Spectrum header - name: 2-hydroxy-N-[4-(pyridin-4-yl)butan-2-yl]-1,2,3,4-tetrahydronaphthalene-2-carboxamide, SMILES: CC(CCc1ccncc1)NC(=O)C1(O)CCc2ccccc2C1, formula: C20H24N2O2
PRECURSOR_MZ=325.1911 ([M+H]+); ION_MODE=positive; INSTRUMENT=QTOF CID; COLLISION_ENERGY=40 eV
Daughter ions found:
- Tall, > 30 %: 134.0969
- Medium, 5–30 %: 118.0658,119.0736,131.0863,177.1034
- Short, ≤ 5 %: 91.0551,106.0655,129.0706
Collision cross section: 175.8
